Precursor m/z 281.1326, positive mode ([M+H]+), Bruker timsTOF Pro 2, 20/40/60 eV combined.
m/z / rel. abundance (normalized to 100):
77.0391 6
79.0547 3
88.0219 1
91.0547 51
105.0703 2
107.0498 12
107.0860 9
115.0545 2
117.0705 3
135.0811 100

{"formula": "C14H20N2O2S", "smiles": "c1ccc(CN(C)C(=O)C2CSCN2)c(OCC)c1"}
